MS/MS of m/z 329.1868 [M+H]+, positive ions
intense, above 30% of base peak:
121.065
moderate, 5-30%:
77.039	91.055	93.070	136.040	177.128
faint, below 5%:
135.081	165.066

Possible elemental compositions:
C19H24N2O3 (+2.5 ppm), C14H30F2N2S2 (-7.1 ppm), C16H28N2O3S (-7.7 ppm), C9H28N8OS2 (-9.8 ppm); 39 CHNOPSFCl formulas within 10 ppm
Which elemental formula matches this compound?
C19H24N2O3
Write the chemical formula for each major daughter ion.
177.128 C12H17O+, 121.065 C8H9O+, 93.070 C7H9+, 91.055 C7H7+, 77.039 C6H5+
Substructures:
amide; benzene ring; pyridine
Deduced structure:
CCC(C)Oc1cc(C)ccc1CNC(=O)c1c[nH]c(C)cc1=O
Substance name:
N-{[2-(butan-2-yloxy)-4-methylphenyl]methyl}-6-methyl-4-oxo-1,4-dihydropyridine-3-carboxamide
Instrument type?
Bruker timsTOF Pro 2
Collision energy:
stepped 20/40/60 eV
CCS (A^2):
185.8
